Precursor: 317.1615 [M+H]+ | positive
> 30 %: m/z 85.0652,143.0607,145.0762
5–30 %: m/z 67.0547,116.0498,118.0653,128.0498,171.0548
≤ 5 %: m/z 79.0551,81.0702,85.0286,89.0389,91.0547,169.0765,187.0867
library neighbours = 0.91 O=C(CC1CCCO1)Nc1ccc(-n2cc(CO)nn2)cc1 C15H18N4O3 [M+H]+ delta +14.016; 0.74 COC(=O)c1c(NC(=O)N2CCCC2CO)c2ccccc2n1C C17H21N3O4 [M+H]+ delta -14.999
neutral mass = 316.1535
formula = C16H20N4O3
precursor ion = C16H21N4O3+
smiles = C(O)c1cn(-c2ccc(NC(=O)CC3CCCCO3)cc2)nn1
instrument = Bruker timsTOF Pro 2
collision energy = 40 eV
ccs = 186.3
